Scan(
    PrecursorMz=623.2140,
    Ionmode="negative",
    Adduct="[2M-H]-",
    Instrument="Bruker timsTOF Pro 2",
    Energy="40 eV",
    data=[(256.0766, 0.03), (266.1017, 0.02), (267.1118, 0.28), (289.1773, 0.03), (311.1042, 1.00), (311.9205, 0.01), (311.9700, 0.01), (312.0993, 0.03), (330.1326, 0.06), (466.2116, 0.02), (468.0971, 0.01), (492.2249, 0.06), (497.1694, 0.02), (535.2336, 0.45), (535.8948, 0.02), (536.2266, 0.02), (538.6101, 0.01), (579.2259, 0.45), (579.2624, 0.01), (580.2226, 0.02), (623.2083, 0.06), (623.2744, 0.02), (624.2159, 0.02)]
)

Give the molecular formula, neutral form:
C17H16N2O4
Q: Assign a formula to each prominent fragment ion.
311.1042 C17H15N2O4-
